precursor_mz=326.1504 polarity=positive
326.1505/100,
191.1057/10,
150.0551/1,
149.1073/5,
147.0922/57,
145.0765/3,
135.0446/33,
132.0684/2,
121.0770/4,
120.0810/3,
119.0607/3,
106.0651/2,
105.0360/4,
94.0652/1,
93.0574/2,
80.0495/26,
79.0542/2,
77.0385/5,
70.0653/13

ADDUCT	[M+H]+
FORMULA	C18H19N3O3
SMILES	O=C(NCc1ccc2c(c1)OCO2)N1CCCC1c1ccncc1
INSTRUMENT	Bruker timsTOF Pro 2
COLLISION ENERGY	stepped 20/40/60 eV
CCS	178.1
